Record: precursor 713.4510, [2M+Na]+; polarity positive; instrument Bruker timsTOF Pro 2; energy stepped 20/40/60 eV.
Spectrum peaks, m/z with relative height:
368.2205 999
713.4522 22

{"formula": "C21H31NO3"}
